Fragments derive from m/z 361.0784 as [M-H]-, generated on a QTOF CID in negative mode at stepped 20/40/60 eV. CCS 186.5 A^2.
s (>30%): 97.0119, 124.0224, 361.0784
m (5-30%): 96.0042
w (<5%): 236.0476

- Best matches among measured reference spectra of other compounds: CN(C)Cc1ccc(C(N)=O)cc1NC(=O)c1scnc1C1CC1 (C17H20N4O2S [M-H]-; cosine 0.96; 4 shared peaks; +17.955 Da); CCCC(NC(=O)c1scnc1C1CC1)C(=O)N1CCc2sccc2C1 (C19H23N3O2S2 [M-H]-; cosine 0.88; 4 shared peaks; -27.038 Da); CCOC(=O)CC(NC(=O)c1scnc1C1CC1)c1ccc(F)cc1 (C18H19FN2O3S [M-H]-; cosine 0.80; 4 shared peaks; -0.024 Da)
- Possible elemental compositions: C18H19ClN2O2S (+0.3 ppm), C10H14F4N4O6 (+2.0 ppm), C13H14ClF3N6O (-3.6 ppm), C8H11F5N8O3 (-4.8 ppm), C15H18Cl2F2N4 (-5.5 ppm); 130 CHNOPSFCl formulas within 10 ppm
- Assigned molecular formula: C18H19ClN2O2S
- Product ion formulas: 124.0224 C6H6NS-, 96.0042 C5H4S-
- Precursor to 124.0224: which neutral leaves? C12H12ClNO2
- Count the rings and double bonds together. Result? 10
- Candidate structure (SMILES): O=C(NC1(c2ccc(Cl)cc2)CCOCC1)c1scnc1C1CC1
